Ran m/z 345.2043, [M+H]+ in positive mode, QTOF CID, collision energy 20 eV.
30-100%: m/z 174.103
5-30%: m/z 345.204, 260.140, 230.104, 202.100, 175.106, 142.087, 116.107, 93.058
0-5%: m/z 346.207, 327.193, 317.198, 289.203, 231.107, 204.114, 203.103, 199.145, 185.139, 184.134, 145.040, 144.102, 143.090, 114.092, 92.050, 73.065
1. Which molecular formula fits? C17H24N6O2
2. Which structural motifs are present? amide, aniline nitrogen, benzene ring, morpholine
3. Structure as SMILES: CCC(Nc1nnnn1-c1ccccc1)C(=O)N1CCOC(C)(C)C1
